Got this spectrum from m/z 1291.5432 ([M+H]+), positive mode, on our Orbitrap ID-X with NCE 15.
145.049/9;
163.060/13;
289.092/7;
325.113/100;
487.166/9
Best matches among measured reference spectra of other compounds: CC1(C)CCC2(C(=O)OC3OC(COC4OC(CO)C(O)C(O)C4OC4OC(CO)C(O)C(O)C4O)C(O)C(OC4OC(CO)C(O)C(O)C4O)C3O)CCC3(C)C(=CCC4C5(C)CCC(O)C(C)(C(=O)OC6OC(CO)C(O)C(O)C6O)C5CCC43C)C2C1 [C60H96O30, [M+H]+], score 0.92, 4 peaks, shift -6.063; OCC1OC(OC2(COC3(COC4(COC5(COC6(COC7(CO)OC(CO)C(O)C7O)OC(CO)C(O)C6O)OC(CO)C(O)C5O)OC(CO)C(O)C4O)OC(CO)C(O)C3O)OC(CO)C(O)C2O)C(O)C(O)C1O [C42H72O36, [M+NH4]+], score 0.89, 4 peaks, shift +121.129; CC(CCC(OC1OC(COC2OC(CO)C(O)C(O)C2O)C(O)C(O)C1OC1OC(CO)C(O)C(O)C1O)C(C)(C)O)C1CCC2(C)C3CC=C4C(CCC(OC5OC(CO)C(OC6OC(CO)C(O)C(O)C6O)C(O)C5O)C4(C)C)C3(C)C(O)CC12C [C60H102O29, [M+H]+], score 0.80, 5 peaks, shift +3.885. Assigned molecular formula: C56H90O33. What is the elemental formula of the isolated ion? C56H91O33+. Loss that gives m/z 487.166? C38H60O18. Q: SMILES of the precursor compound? C1(O)C(OC2C(O)C(CO)OC(OC34CCC5C(CCC6C(C)(C(=O)OC7OC(CO)C(O)C(OC8OC(CO)C(O)C(O)C8O)C7OC7OC(CO)C(O)C(O)C7O)CCCC56C)(CC3=C)C4)C2OC2OC(CO)C(O)C(O)C2O)OC(CO)C(O)C1O. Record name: Rebaudioside m.
